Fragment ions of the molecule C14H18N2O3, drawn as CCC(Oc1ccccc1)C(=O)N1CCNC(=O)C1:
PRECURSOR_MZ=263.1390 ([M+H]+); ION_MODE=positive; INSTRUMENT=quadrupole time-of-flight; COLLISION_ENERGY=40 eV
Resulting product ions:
69.034	3
71.061	5
77.039	20
95.049	5
98.060	25
99.056	100
101.071	10
107.050	28
112.076	48
127.086	4
135.081	10
155.081	6
